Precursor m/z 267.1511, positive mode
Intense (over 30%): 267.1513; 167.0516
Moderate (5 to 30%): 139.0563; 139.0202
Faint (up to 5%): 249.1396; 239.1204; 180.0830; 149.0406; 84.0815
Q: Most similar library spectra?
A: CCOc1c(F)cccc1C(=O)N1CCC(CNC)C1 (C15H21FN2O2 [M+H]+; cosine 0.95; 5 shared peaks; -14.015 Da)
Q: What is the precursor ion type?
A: [M+H]+
Q: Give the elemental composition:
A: C14H19FN2O2
Q: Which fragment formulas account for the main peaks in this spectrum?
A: 167.0516 C9H8FO2+, 139.0563 C8H8FO+, 139.0202 C7H4FO2+
Q: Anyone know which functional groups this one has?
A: amide; primary amine; benzene ring; pyrrolidine; aryl fluoride
Q: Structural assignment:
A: CCOc1c(F)cccc1C(=O)N1CCC(CN)C1
Q: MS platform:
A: Bruker timsTOF Pro 2
Q: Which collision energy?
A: 20 eV
Q: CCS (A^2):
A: 157.6
